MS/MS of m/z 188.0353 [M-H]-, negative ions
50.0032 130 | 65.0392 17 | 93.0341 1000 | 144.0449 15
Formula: C10H7NO3. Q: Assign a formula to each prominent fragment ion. 93.0341 C6H5O-; 50.0032 C3N-. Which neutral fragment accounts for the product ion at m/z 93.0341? C4HNO2. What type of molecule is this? Phenylpropanoids and polyketides > Cinnamic acids and derivatives > Hydroxycinnamic acids and derivatives. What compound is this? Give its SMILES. N#CC(=Cc1ccc(O)cc1)C(=O)O. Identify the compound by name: alpha-cyano-4-hydroxycinnamic acid. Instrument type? Orbitrap ID-X. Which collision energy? NCE 60.
